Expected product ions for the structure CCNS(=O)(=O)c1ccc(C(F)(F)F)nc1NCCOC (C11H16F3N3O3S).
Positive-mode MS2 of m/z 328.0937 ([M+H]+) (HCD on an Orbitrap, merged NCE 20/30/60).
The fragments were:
| m/z | rel. int. |
|---|---|
| 135.055 | 7 |
| 136.063 | 9 |
| 141.026 | 40 |
| 142.046 | 4 |
| 157.987 | 4 |
| 160.024 | 5 |
| 167.042 | 13 |
| 169.057 | 5 |
| 175.048 | 5 |
| 176.032 | 8 |
| 185.052 | 8 |
| 187.048 | 8 |
| 188.056 | 8 |
| 189.063 | 15 |
| 203.043 | 20 |
| 205.058 | 17 |
| 235.015 | 5 |
| 253.025 | 39 |
| 296.068 | 100 |
| 328.093 | 12 |
